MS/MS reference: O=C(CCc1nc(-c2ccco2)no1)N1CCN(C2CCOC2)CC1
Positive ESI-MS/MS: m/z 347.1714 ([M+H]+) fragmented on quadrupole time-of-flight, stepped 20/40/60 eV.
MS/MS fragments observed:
productMz = 84.0687, rel_int = 4, ann = C4H8N2+
productMz = 98.0606, rel_int = 4, ann = C5H8NO+
productMz = 120.0449, rel_int = 6, ann = C7H6NO+
productMz = 126.0554, rel_int = 9
productMz = 155.1183, rel_int = 6, ann = C8H15N2O+
productMz = 157.1342, rel_int = 10, ann = C8H17N2O+
productMz = 163.0504, rel_int = 4, ann = C8H7N2O2+
productMz = 168.0999, rel_int = 10
productMz = 183.1130, rel_int = 4, ann = C9H15N2O2+
productMz = 211.1450, rel_int = 19, ann = C11H19N2O2+
productMz = 239.1399, rel_int = 100
productMz = 347.1718, rel_int = 81, ann = C17H23N4O4+
